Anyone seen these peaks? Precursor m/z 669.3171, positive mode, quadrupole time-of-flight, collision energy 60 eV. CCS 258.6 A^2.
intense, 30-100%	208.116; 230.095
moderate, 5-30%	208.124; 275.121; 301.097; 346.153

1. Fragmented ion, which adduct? [2M+Na]+
2. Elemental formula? C16H22FN3O3
3. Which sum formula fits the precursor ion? C32H44F2N6NaO6+
4. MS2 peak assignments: 230.095 C12H14FNNaO+; 208.124 C11H15FN3+
5. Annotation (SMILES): CCNC(=O)NC(=O)C(C)N1CCOC(c2cccc(F)c2)C1
6. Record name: 3-ethyl-1-{2-[2-(3-fluorophenyl)morpholin-4-yl]propanoyl}urea
